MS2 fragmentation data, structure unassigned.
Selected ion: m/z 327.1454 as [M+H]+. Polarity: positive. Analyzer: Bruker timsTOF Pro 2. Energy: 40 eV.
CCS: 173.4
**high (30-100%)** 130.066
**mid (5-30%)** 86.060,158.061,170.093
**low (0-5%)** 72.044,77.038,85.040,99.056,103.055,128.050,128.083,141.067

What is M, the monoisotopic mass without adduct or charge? 326.1379
Fragmentation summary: 170.093 C7H12N3O2+, 158.061 C10H8NO+, 141.067 C6H9N2O2+, 130.066 C9H8N+, 86.060 C4H8NO+
Indicative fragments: 130.066 = indolylmethyl (quinolinium)
Which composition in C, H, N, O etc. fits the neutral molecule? C17H18N4O3
How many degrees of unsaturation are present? 11
Identify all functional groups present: amide, benzene ring, indole, morpholine
What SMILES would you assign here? Cc1nnc(C2CN(C(=O)Cc3c[nH]c4ccccc34)CCO2)o1
